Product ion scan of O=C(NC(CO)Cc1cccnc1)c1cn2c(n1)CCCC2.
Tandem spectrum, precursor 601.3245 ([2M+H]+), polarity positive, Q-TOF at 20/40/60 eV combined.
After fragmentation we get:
mz  Abundance
301.1673  1.00
149.0718  0.52
167.0843  0.05
283.1535  0.05
168.0809  0.02
CCS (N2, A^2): 245.9
